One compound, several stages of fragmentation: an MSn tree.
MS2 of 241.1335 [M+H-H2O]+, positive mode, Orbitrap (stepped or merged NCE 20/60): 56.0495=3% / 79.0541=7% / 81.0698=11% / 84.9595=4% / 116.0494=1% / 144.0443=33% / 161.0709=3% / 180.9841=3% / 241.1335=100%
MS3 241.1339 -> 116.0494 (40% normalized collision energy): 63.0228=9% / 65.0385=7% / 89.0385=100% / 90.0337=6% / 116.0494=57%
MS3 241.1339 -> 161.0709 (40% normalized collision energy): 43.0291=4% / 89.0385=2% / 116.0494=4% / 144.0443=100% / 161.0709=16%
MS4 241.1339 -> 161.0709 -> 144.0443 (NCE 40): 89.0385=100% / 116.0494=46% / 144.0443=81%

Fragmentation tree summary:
C15H17N2O+ -(C7H11NO)-> C8H6N+
Formula	C15H18N2O2
Smiles	NCC1CCCC1NC(=O)c1cc2ccccc2o1
